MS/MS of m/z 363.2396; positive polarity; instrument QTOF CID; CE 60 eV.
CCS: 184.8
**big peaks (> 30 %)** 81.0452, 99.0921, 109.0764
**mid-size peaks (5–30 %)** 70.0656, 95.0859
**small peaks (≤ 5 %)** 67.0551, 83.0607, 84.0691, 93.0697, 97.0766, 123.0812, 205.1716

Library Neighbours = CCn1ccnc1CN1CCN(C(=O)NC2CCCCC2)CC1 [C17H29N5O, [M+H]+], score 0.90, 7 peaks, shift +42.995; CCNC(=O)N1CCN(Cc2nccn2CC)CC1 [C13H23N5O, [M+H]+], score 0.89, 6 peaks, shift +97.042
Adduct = [M+H]+
Candidate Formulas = C19H30N4O3 (+1.5 ppm), C14H30F4N4O2 (+5.1 ppm), C17H27FN8 (-5.4 ppm), C12H27FN10O2 (+5.7 ppm), C16H31F5N2O (-9.2 ppm); 22 CHNOPSFCl formulas within 10 ppm
Formula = C19H30N4O3
Fragments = 123.0812 C8H11O+, 109.0764 C6H9N2+, 99.0921 C5H11N2+, 95.0859 C7H11+, 84.0691 C4H8N2+, 81.0452 C4H5N2+, 70.0656 C4H8N+
Smiles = CCn1ccnc1CN1CCN(C(=O)C2(C(=O)O)CCCCCC2)CC1
